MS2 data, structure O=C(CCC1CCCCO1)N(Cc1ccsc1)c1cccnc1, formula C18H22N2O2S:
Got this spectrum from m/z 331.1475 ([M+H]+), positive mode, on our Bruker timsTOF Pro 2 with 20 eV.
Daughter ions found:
m_z: [331.148, 191.064, 141.091, 123.081, 97.066, 97.011, 95.086, 81.071]
rel_int: [999, 632, 751, 171, 52, 464, 58, 41]
assignment: ["C18H23N2O2S+", "C10H11N2S+", "C8H13O2+", "C8H11O+", "C6H9O+", "C5H5S+", "C7H11+", "C6H9+"]
